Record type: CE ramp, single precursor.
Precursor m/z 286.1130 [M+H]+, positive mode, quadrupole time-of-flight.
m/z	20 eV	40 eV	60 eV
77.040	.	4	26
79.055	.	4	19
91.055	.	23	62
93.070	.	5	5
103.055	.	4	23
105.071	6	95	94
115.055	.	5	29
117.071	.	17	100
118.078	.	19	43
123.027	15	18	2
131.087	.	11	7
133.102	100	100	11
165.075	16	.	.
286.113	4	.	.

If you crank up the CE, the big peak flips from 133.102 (C10H13+) to 117.071 (C9H9+).
Fragments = 165.075 C10H13S+, 133.102 C10H13+, 131.087 C10H11+, 123.027 C7H7S+, 118.078 C9H10+, 117.071 C9H9+, 115.055 C9H7+, 105.071 C8H9+
Formula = C14H15N5S
Smiles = S(Cc1ccc(C(C)C)cc1)c1ccc2nnnn2n1
Name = 6-({[4-(propan-2-yl)phenyl]methyl}sulfanyl)-[1,2,3,4]tetrazolo[1,5-b]pyridazine
